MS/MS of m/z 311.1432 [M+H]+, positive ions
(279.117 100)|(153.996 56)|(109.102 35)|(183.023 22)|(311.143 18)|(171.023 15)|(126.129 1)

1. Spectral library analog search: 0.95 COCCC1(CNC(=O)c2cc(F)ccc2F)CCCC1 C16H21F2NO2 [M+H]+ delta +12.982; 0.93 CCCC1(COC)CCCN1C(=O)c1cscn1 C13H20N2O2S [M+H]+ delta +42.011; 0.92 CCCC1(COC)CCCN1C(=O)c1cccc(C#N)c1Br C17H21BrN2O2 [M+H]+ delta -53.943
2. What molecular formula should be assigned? C15H22N2O3S
3. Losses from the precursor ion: CH4O (methanol) to 279.117
4. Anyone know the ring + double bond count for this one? 6
5. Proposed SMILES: O=C(N)c1csc(C(=O)N2CCCC2(CCC)COC)c1
6. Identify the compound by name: 5-[2-(methoxymethyl)-2-propylpyrrolidine-1-carbonyl]thiophene-3-carboxamide
7. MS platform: Bruker timsTOF Pro 2
8. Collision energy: 20 eV
9. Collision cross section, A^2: 173.5
